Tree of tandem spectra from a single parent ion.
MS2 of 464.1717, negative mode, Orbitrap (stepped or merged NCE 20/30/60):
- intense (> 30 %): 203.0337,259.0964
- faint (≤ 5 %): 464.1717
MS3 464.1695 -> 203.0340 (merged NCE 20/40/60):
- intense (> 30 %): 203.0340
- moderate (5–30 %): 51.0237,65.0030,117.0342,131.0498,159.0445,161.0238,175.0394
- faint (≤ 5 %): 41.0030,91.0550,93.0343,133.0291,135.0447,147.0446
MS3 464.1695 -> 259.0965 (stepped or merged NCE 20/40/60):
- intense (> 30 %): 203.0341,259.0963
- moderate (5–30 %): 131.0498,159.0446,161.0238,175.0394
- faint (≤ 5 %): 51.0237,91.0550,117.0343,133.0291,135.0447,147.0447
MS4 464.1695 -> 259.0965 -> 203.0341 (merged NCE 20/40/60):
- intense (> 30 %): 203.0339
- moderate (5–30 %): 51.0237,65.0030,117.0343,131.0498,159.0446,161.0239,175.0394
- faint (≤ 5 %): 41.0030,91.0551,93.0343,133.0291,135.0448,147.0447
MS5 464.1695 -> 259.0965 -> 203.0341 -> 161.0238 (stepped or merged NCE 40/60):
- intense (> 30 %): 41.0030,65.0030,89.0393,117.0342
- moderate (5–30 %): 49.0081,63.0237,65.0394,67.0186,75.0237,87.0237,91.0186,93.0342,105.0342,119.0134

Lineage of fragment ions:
C26H26NO7- -(C15H19NO3)-> C11H7O4-
C26H26NO7- -(C11H11NO3)-> C15H15O4- -(C4H8)-> C11H7O4- -(C2H2O)-> C9H5O3-
adduct	[M-H]-
formula	C26H27NO7
smiles	Cc1cc(=O)oc2c3c(cc(OCC(=O)NC(Cc4ccccc4)C(=O)O)c12)OC(C)(C)CC3
